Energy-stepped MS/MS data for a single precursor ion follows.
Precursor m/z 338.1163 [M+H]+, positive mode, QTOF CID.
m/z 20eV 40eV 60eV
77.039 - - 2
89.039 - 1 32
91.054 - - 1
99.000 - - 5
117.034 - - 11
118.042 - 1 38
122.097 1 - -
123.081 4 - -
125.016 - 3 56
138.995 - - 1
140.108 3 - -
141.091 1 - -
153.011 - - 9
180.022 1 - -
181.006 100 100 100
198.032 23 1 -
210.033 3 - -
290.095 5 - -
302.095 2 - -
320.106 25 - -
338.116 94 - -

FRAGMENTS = 320.106 C17H19ClNO3+, 198.032 C9H9ClNO2+, 181.006 C9H6ClO2+, 125.016 C7H6Cl+, 117.034 C8H5O+, 89.039 C7H5+
FORMULA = C17H20ClNO4
SMILES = O=C(NC1CC(O)C12CCOCC2)c1cc(Cl)cc2c1OCC2
